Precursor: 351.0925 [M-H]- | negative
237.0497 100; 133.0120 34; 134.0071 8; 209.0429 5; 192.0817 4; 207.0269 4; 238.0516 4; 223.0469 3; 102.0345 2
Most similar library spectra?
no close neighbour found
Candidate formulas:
C18H16N4O2S (+1.1 ppm), C15H15ClF2N6 (-4.8 ppm), C17H18ClF5 (-5.5 ppm), C11H18F5N2O3P (+6.4 ppm), C18H13FN4O3 (+7.4 ppm); 111 CHNOPSFCl formulas within 10 ppm
MolecularFormula:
C18H16N4O2S
Annotated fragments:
237.0497 C14H9N2S-
Please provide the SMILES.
NC(=O)NC(=O)CCSc1nnc(-c2ccccc2)c2ccccc12
MS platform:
Bruker timsTOF Pro 2
Energy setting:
60 eV
Collision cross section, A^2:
183.1
